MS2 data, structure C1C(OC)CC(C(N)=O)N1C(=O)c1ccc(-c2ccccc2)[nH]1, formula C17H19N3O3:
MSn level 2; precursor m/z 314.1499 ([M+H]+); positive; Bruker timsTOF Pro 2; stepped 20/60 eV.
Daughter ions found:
mz | Abundance
--- | ---
100.076 | 16
115.054 | 66
170.060 | 100
231.062 | 3
269.128 | 50
CCS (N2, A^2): 243.9
